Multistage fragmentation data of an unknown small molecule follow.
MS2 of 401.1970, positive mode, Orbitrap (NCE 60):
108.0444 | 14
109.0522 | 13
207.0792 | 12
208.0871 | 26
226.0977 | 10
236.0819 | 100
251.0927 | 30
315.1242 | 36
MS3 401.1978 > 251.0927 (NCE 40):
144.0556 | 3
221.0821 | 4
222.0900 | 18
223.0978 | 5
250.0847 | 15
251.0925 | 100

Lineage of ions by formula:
C24H25N4O2+ -(C10H14O)-> C14H11N4O+
{"adduct": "[M+H]+", "formula": "C24H24N4O2", "smiles": "CCOc1ccc(Nc2nc3ccccc3nc2Nc2ccc(OCC)cc2)cc1"}
